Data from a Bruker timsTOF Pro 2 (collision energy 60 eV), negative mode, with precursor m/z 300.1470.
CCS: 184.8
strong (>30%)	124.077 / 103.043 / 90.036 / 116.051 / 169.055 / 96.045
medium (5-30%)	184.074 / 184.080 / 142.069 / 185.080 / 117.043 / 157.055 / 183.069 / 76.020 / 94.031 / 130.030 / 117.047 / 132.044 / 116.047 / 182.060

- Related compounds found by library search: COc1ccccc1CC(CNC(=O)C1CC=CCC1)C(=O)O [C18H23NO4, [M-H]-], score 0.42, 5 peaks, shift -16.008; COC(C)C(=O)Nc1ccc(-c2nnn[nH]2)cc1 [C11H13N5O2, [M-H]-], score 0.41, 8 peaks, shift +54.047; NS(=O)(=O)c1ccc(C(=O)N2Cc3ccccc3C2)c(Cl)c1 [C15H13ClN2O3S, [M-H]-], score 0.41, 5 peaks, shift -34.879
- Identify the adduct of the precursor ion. [M-H]-
- Give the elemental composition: C15H19N5O2
- Annotated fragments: 142.069 C10H8N-; 124.077 C7H10NO-; 103.043 C7H5N-; 96.045 C5H6NO-; 90.036 C6H4N-
- Fragment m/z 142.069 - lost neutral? C5H10N4O2
- Canonical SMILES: COCCC1(C(=O)Nc2ccc(-c3nnn[nH]3)cc2)CCC1
